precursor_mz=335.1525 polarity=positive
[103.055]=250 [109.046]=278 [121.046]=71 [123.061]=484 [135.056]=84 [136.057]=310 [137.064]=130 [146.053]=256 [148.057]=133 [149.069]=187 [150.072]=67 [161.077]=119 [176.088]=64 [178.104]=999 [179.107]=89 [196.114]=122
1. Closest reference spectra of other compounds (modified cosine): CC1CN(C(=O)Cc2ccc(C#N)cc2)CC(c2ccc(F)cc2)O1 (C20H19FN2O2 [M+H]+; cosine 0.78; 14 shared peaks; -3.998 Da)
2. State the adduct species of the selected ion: [M+H]+
3. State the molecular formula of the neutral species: C16H19FN4O3
4. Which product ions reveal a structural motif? 109.046 = fluorobenzyl
5. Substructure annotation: urea, benzene ring, morpholine, aryl fluoride
6. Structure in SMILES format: Cc1nonc1CNC(=O)N1CC(C)OC(c2ccc(F)cc2)C1
7. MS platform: Bruker timsTOF Pro 2
8. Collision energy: 40 eV
9. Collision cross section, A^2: 181.7
